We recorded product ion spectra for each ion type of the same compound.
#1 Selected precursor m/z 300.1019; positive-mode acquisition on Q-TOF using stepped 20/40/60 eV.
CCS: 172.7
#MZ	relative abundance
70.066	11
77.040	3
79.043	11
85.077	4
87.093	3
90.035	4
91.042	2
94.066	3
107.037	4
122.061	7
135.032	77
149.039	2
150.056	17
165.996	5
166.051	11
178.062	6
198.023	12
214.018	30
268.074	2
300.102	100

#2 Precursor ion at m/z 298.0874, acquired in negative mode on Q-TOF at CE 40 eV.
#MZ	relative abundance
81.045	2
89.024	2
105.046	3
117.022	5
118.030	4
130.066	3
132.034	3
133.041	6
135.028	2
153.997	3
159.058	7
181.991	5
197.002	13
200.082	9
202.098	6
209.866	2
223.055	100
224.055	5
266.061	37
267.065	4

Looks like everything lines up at 299.0946 from 300.1019 as [M+H]+; 299.0947 from 298.0874 as [M-H]- neutral.
{"formula": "C12H17N3O4S", "fragments": "from the [M+H]+ precursor, 214.018 C8H8NO4S+, 198.023 C8H8NO3S+, 150.056 C8H8NO2+, 135.032 C7H5NO2+, 70.066 C4H8N+", "smiles": "COC(=O)Nc1ccc(S(=O)(=O)NC2CCNC2)cc1"}
